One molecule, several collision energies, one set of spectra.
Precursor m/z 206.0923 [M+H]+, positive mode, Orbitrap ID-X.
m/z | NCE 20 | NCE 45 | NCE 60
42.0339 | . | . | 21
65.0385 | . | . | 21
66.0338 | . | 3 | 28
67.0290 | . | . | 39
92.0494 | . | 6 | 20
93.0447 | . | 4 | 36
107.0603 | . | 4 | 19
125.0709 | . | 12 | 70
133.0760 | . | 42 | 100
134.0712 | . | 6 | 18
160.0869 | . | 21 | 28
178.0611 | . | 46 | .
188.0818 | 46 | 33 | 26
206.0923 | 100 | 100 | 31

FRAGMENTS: 188.0818 C10H10N3O+; 178.0611 C8H8N3O2+; 160.0869 C9H10N3+; 134.0712 C7H8N3+
FORMULA: C10H11N3O2
SMILES: n1c(C)c(C(=O)O)c2nc(C)cc(C)n12
